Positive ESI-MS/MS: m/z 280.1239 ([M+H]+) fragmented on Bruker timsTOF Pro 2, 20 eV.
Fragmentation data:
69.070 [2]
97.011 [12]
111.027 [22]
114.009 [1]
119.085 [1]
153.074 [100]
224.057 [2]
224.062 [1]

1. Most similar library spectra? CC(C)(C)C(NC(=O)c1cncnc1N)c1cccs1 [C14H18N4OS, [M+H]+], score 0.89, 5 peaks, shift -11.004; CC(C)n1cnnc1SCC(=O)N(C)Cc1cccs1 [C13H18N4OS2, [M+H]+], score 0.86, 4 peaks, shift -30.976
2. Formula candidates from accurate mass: C12H17N5OS (+4.5 ppm), C9H21N5OS2 (-7.6 ppm), C9H15F2N5O3 (+8.3 ppm), C9H13N9O2 (-9.3 ppm); 22 CHNOPSFCl formulas within 10 ppm
3. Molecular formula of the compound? C12H17N5OS
4. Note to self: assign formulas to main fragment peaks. 153.074 C9H13S+, 97.011 C5H5S+
5. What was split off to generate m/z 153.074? C3H5N5O
6. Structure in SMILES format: CC(C)(C)C(NC(=O)Cn1cnnn1)c1cccs1
